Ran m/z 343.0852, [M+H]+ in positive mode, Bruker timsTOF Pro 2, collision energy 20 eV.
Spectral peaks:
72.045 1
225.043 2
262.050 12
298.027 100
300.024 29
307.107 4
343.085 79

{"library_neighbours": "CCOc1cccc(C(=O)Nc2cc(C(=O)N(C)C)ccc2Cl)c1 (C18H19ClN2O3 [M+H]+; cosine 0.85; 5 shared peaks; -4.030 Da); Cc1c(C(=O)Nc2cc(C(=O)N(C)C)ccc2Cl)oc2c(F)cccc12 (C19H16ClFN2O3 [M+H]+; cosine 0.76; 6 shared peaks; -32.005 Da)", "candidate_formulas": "C9H17ClFN6O3P (+2.0 ppm), C18H15ClN2O3 (+2.3 ppm), C9H19F4N2O3PS (-3.2 ppm); 103 CHNOPSFCl formulas within 10 ppm", "formula": "C18H15ClN2O3", "fragments": "307.107 C18H15N2O3+, 298.027 C16H9ClNO3+, 262.050 C16H8NO3+", "smiles": "CN(C)C(=O)c1ccc(Cl)c(NC(=O)c2cc3ccccc3o2)c1"}
